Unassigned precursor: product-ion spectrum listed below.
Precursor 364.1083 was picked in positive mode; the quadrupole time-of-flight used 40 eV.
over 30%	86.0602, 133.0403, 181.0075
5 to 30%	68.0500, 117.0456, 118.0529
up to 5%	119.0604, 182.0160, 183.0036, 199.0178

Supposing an [M+H]+ ion, M works out to 364.1083 - 1.0073 = 363.1010 Da.
Accurate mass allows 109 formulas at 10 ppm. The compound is C15H17N5O4S (+2.5 ppm, 10 rings plus double bonds).
Fragment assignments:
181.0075 C7H5N2O2S+, loss of C8H13N3O2
133.0403 C7H5N2O+, loss of C8H13N3O3S
118.0529 C7H6N2+, loss of C8H12N3O4S
117.0456 C7H5N2+, loss of C8H13N3O4S
86.0602 C4H8NO+, loss of C11H10N4O3S
68.0500 C4H6N+, loss of C11H12N4O4S
Fragments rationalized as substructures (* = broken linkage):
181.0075 *S(=O)(=O)c1c[nH]c2ncccc12
118.0529 *c1c[nH]c2ncccc12
117.0456 *c1c[nH]c2ncccc12
86.0602 *C1CC(O)CN1*
ID: CCc1noc(C2CC(O)CN2S(=O)(=O)c2c[nH]c3ncccc23)n1  FORMULA: C15H17N5O4S
